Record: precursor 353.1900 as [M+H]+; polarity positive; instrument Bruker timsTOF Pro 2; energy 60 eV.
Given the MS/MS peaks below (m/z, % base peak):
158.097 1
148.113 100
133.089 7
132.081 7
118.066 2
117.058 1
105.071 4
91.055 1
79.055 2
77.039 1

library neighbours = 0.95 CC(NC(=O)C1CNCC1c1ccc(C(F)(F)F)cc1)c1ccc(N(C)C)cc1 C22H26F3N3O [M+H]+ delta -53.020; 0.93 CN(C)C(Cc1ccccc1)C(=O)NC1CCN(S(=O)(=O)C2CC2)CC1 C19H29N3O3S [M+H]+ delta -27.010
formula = C18H28N2O3S
precursor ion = C18H29N2O3S+
name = 1-(2,5-dimethylphenyl)-4-[(oxan-4-yl)methanesulfonyl]piperazine
smiles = Cc1ccc(C)c(N2CCN(S(=O)(=O)CC3CCOCC3)CC2)c1
